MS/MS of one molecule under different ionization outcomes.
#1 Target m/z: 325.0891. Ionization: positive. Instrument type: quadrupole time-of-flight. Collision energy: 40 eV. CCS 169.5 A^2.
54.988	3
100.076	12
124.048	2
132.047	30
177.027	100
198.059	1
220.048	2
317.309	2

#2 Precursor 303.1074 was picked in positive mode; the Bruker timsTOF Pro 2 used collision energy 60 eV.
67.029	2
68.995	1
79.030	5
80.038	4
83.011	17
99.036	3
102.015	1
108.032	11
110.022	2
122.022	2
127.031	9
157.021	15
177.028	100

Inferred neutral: 302.0999 from 325.0891 as [M+Na]+, 302.1001 from 303.1074 as [M+H]+
Q: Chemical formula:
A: C12H13F3N4O2
Q: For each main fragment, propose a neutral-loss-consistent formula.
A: from the [M+H]+ precursor, 177.028 C6H4F3N2O+, 157.021 C6H3F2N2O+, 83.011 C2H2F3+
Q: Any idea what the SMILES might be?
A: Cc1cc(CN(C)C(=O)c2ccn(CC(F)(F)F)n2)no1
Q: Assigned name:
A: N-methyl-N-[(5-methyl-1,2-oxazol-3-yl)methyl]-1-(2,2,2-trifluoroethyl)-1H-pyrazole-3-carboxamide
